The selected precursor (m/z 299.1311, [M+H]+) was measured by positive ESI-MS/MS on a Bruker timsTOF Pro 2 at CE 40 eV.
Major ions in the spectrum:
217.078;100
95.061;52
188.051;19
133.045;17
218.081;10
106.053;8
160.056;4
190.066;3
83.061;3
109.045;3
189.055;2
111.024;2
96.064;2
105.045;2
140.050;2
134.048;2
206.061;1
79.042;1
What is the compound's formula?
C16H15FN4O
Write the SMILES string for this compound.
Cn1cc(CNc2ccc(Oc3ccc(F)cc3)cn2)cn1
Name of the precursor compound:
5-(4-fluorophenoxy)-N-[(1-methyl-1H-pyrazol-4-yl)methyl]pyridin-2-amine
